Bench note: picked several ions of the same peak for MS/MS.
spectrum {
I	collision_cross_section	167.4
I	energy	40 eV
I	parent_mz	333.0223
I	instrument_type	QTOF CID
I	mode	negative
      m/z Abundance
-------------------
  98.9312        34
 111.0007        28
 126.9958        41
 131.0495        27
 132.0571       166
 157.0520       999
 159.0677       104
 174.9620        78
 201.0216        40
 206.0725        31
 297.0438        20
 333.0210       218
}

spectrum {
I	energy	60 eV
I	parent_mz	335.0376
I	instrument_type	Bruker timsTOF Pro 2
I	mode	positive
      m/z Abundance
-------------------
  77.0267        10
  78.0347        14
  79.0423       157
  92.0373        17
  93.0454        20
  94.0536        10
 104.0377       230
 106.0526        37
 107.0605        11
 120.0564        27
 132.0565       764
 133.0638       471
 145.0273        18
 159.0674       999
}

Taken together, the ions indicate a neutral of 334.0296 from 333.0223 as [M-H]-, 334.0303 from 335.0376 as [M+H]+.
{"formula": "C14H11ClN4O2S", "fragments": "from the [M+H]+ precursor, 159.0674 C8H7N4+, 79.0423 C5H5N+", "smiles": "O=S(=O)(Nc1cnccc1-n1cccn1)c1ccccc1Cl"}
